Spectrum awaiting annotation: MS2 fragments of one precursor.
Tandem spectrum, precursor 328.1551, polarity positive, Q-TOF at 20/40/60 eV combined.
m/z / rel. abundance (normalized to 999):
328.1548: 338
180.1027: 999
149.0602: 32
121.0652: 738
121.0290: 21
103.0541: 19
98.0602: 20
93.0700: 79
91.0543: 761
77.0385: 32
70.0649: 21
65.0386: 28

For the [M+H]+ case the neutral comes to 328.1551 - 1.0073 = 327.1478 Da.
We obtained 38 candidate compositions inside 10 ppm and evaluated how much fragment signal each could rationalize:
C12H21N7O2S +0.2 ppm, 100%
C16H22FNO5 -1.2 ppm, 100%
C19H21NO4 +2.3 ppm, 100%
Fragment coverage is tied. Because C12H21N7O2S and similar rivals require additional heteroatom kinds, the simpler C19H21NO4 is chosen (+2.3 ppm; RDBE 10).
Interpretation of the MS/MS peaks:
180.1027 C10H14NO2+, loss of C9H8O2
149.0602 C9H9O2+, loss of C10H13NO2
121.0652 C8H9O+, loss of C11H13NO3
93.0700 C7H9+, loss of C12H13NO4
91.0543 C7H7+, loss of C12H15NO4; benzyl/tropylium
77.0385 C6H5+, loss of C13H17NO4; phenyl
Structural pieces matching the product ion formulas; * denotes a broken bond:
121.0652 *Cc1ccccc1OC
93.0700 *Cc1ccccc1*
91.0543 *Cc1ccccc1*
Our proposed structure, COc1ccccc1CC(=O)N(C)CC1COc2ccccc2O1, matches the formula C19H21NO4.
